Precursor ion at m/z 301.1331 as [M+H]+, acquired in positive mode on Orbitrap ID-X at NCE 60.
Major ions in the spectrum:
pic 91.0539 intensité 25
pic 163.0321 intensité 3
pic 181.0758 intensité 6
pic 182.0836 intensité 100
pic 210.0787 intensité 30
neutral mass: 300.1263
formula: C20H16N2O
fragments: 210.0787 C13H10N2O+; 182.0836 C12H10N2+; 181.0758 C12H9N2+; 91.0539 C7H7+
groups: benzene ring, imidazole
smiles: c1ccc(COc2ccc(-c3nc4ccccc4[nH]3)cc2)cc1
